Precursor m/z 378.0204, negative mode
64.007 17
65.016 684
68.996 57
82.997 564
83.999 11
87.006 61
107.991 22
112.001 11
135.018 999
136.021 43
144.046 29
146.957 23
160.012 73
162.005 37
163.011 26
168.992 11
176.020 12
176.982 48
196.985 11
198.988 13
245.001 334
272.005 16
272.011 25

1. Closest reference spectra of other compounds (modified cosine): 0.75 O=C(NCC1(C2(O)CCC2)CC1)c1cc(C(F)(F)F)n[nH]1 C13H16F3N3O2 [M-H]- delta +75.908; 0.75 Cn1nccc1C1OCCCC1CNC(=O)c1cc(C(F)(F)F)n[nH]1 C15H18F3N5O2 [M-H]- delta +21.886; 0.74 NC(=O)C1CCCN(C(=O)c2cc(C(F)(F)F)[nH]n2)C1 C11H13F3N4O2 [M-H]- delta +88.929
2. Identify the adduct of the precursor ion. [M-H]-
3. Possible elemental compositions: C13H12F3N3O3S2 (+1.2 ppm), C10H16ClF6NOS2 (+2.8 ppm), C18H9F4NO2S (-3.5 ppm); 170 CHNOPSFCl formulas within 10 ppm
4. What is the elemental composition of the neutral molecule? C13H12F3N3O3S2
5. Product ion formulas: 162.005 C5H8NOS2-; 160.012 C5HF3N3-; 135.018 C4H2F3N2-; 68.996 CF3-
6. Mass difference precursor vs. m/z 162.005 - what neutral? C8H3F3N2O2
7. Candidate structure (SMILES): CC1CC(NC(=O)c2cc(C(F)(F)F)n[nH]2)c2ccsc2S1(=O)=O
8. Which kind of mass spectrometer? Bruker timsTOF Pro 2
9. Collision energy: 60 eV
10. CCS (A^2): 182.8
